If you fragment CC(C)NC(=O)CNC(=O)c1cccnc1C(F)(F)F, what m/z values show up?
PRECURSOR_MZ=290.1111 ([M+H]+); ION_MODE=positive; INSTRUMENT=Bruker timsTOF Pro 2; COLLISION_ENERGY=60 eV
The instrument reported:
76.0186	9	C5H2N+
96.0248	61
126.0154	2	C6H2F2N+
146.0217	100	C6H3F3N+
174.0166	12	C7H3F3NO+
